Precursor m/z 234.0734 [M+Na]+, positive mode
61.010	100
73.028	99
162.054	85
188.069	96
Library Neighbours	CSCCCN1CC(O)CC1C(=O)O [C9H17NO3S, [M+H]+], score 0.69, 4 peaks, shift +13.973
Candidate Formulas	C8H15F2NOS (-0.3 ppm), C10H13NO4 (-1.3 ppm), C5H14ClN5O2 (+2.7 ppm)
Formula	C10H13NO4
Neutral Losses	CH2O2 (formic acid (or H2O + CO)) to 188.069
Rdbe	5
Smiles	Cc1ccn(CC(C)(O)C(=O)O)c(=O)c1
Instrument	Orbitrap ID-X
Collision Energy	NCE 30
